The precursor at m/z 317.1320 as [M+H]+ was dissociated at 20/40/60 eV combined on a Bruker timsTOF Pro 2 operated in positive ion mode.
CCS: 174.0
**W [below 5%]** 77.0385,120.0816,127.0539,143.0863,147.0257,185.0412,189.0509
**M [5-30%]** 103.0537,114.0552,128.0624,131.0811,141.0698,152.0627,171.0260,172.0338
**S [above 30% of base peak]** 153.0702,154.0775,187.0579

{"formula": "C17H20N2O2S", "groups": "amide, benzene ring, thiophene", "smiles": "CC(=O)NCCC(=O)NC(Cc1ccccc1)c1cccs1"}
